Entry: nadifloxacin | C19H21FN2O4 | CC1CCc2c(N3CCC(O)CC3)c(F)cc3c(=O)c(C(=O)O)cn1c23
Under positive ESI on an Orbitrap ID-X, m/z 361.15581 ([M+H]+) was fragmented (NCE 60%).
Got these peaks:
55.05429 15 C4H7+
161.05112 19
189.08255 21
215.09822 15 C13H12FN2+
229.04114 17 C12H6FN2O2+
240.10586 8 C15H13FN2+
243.05682 9 C13H8FN2O2+
247.05129 9 C12H8FN2O3+
257.07220 100 C14H10FN2O2+
259.08786 14 C14H12FN2O2+
261.06720 11 C13H10FN2O3+
271.08810 15 C15H12FN2O2+
275.08304 24 C14H12FN2O3+
283.08823 91 C16H12FN2O2+
289.09866 9 C15H14FN2O3+
299.11914 12 C17H16FN2O2+
301.09869 45 C16H14FN2O3+
325.13519 23 C19H18FN2O2+
343.14535 21 C19H20FN2O3+
361.15576 75 C19H22FN2O4+
